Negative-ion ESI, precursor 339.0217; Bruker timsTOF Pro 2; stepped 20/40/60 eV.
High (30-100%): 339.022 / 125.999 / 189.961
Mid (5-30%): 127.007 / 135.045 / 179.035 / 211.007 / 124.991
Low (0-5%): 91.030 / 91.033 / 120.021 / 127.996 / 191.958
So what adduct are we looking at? [M-H]-
Which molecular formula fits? C14H13ClN2O4S
Structure, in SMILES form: COC(=O)c1ccc(CS(=O)(=O)Nc2ncccc2Cl)cc1
